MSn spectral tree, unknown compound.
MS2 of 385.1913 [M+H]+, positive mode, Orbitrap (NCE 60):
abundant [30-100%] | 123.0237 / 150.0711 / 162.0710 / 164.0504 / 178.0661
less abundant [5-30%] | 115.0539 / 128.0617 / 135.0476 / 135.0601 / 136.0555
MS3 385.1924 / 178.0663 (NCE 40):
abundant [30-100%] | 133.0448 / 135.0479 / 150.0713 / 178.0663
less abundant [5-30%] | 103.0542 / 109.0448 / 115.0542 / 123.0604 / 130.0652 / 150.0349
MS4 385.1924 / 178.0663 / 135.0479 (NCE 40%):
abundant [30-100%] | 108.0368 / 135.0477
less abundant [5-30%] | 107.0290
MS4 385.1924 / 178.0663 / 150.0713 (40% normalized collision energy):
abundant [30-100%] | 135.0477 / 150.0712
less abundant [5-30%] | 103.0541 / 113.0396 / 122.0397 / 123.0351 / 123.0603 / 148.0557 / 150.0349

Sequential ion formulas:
C22H26FN2O3+, minus C12H17NO2 gives C10H9FNO+, minus C2H3O gives C8H6FN+
C22H26FN2O3+, minus C12H17NO2 gives C10H9FNO+, minus CO gives C9H9FN+
Formula: C22H25FN2O3
Smiles: C1COCCN1c1ccc(F)cc1C(=O)NCC1(C(O)c2ccccc2)CC1
